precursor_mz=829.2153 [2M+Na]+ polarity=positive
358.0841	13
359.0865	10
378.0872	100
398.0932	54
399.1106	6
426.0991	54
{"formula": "C16H12F3N9O", "instrument": "Bruker timsTOF Pro 2", "collision_energy": "60 eV", "ccs": "244.0"}
